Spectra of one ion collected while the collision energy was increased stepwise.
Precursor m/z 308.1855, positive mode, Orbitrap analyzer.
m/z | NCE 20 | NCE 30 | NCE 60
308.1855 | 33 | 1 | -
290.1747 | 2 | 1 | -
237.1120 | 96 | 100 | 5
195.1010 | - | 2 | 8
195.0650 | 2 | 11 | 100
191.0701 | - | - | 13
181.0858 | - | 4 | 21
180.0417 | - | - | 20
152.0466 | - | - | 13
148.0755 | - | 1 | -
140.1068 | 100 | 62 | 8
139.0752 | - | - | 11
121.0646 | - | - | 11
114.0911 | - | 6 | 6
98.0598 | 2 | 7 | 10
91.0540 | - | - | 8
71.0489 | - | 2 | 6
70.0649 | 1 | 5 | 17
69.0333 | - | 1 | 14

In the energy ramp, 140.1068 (C8H14NO+) starts as the base peak and 195.0650 (C10H11O4+) ends as it.
{"adduct": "[M+H]+", "fragments": "237.1120 C13H17O4+, 195.0650 C10H11O4+, 191.0701 C11H11O3+, 181.0858 C10H13O3+, 180.0417 C9H8O4+, 152.0466 C8H8O3+, 140.1068 C8H14NO+, 139.0752 C8H11O2+", "formula": "C17H25NO4", "smiles": "COc1cc(OC)c(C(=O)CCCN2CCCC2)c(OC)c1", "name": "Buflomedil"}
